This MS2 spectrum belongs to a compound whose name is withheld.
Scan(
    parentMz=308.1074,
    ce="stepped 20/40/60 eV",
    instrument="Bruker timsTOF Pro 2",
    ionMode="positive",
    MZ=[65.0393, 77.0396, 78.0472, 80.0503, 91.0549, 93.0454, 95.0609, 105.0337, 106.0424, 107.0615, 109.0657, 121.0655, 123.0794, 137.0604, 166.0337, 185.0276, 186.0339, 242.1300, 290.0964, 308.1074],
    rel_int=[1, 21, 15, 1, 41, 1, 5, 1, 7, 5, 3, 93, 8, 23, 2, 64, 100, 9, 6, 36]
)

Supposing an [M+H]+ ion, M works out to 308.1074 - 1.0073 = 307.1001 Da.
49 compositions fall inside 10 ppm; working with C14H17N3O3S (+3.5 ppm; RDBE 8).
Annotated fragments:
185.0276 C8H9O3S+, loss of C6H9N3
121.0655 C8H9O+, loss of C6H9N3O2S
91.0549 C7H7+, loss of C7H11N3O3S
78.0472 C6H6+, loss of C8H12N3O3S
77.0396 C6H5+, loss of C8H13N3O3S; phenyl
The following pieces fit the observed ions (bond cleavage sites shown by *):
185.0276 *S(=O)(=O)c1ccc(OC)cc1C
121.0655 *c1ccc(OC)cc1C
91.0549 *c1ccc(*)c(C)c1
Spectrum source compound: COc1ccc(S(=O)(=O)NCc2nccc(C)n2)c(C)c1, C14H17N3O3S.
